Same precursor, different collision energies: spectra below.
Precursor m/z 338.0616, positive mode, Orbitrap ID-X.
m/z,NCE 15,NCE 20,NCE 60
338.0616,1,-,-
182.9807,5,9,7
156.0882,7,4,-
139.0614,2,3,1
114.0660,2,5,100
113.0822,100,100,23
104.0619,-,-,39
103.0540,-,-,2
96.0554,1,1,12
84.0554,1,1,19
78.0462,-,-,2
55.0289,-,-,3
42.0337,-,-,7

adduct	[M+H]+
formula	C13H16BrN5O
smiles	Cc1nc(CNC(=O)NC(C)c2ccc(Br)cc2)n[nH]1
